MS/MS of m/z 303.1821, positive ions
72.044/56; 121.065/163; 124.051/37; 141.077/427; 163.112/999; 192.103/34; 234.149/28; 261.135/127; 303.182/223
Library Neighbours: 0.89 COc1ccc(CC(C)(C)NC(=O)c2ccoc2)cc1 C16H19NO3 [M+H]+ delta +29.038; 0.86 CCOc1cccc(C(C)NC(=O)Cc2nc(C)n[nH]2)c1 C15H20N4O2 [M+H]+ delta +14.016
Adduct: [M+H]+
Formula: C16H22N4O2
Fragments: 261.135 C13H17N4O2+, 192.103 C11H14NO2+, 163.112 C11H15O+, 141.077 C5H9N4O+, 124.051 C5H6N3O+, 121.065 C8H9O+, 72.044 C3H6NO+
Smiles: CC(C)Oc1cccc(C(C)NC(=O)CCn2cncn2)c1
Name: N-{1-[3-(propan-2-yloxy)phenyl]ethyl}-3-(1H-1,2,4-triazol-1-yl)propanamide
Instrument: Bruker timsTOF Pro 2
Collision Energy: 20 eV
Ccs: 165.6
